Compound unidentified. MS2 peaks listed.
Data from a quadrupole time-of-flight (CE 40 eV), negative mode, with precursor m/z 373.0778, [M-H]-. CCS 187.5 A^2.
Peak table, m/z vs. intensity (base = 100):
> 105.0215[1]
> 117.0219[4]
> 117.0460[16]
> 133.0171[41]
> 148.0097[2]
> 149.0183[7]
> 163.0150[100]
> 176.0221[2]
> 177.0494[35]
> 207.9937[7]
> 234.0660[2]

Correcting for [M-H]-, the parent compound comes out at 373.0778 + 1.0073 = 374.0851 Da.
158 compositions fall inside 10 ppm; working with C17H15FN4O3S (+0.5 ppm; RDBE 12).
Fragment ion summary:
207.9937 C8H4N2O3S-, loss of C9H10FN2
177.0494 C9H9N2S-, loss of C8H5FN2O3
163.0150 C7H3N2O3-, loss of C10H11FN2S
149.0183 C7H5N2S-, loss of C10H9FN2O3
117.0460 C7H5N2-, loss of C10H9FN2O3S
Assigned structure Fc1ccc([N+](=O)[O-])cc1NC(=O)CSc1nc2ccccc2n1CC; molecular formula C17H15FN4O3S.
